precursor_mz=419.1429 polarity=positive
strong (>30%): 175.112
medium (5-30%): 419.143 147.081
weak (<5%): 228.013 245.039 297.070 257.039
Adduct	[M+H]+
Neutral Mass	418.1363
Candidate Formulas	C21H23FN2O4S (-1.5 ppm), C22H24FO5P (+2.6 ppm), C24H22F4S (-5.3 ppm), C24H25ClF2S (+5.4 ppm), C9H24ClF4N8O2P (-6.8 ppm); 200 CHNOPSFCl formulas within 10 ppm
Formula	C21H23FN2O4S
Smiles	c1cc(OCC)ccc1C1CCCN1S(=O)(=O)c1cc2c(cc1F)NC(=O)CC2
Instrument	Bruker timsTOF Pro 2
Collision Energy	20 eV
Ccs	188.8
